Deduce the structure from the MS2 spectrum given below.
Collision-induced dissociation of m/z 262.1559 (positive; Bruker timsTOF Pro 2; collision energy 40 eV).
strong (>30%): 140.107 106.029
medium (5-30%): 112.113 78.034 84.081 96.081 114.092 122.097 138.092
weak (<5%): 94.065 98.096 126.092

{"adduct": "[M+H]+", "formula": "C14H19N3O2", "smiles": "O=C(NCC1CN2CCCC2CO1)c1ccncc1"}
